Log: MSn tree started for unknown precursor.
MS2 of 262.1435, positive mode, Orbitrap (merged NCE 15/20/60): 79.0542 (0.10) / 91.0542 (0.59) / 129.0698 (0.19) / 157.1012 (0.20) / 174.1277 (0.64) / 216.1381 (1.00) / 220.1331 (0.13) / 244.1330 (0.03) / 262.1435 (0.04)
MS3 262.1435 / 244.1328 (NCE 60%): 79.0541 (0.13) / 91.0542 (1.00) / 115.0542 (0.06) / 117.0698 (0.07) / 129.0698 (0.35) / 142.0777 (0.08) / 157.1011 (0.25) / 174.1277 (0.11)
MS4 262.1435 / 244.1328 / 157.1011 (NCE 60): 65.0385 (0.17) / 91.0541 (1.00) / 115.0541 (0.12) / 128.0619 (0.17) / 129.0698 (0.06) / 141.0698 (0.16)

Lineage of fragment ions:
C15H20NO3+, minus H2O gives C15H18NO2+, minus C3H5NO2 gives C12H13+
1. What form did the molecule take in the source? [M+H]+
2. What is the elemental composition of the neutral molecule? C15H19NO3
3. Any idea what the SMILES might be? CC(=O)NC1(C(=O)O)CCC(c2ccccc2)CC1
4. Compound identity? 1-acetamido-4-phenylcyclohexane-1-carboxylic acid
